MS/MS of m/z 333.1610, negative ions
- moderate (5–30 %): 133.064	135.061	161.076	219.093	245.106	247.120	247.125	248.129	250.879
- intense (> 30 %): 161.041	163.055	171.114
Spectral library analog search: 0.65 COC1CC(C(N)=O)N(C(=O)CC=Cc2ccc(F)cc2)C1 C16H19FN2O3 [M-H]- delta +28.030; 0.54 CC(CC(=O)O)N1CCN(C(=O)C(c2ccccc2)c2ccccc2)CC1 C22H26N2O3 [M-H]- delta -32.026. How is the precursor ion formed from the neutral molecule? [M-H]-. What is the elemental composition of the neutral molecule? C18H23FN2O3. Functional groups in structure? carboxylic acid, amide, tertiary amine, benzene ring, piperazine, aryl fluoride. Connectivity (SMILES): CC(CC(=O)O)N1CCN(C(=O)C2CCc3cc(F)ccc32)CC1. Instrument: Bruker timsTOF Pro 2. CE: 40 eV. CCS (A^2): 193.7.
